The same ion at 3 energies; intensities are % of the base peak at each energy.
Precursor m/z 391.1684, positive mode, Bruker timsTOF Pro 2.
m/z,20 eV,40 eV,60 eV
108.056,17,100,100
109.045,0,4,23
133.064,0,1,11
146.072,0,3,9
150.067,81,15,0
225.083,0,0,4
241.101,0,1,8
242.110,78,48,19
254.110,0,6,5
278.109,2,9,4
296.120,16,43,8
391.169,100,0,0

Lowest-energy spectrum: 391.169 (C21H20FN6O+) on top. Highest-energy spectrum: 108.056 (C5H6N3+) on top.
What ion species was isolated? [M+H]+. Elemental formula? C21H19FN6O. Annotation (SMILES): O=C(CCNc1ncccn1)Nc1ccc2[nH]c(Cc3ccccc3F)nc2c1. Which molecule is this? N-{2-[(2-fluorophenyl)methyl]-1H-1,3-benzodiazol-5-yl}-3-[(pyrimidin-2-yl)amino]propanamide.
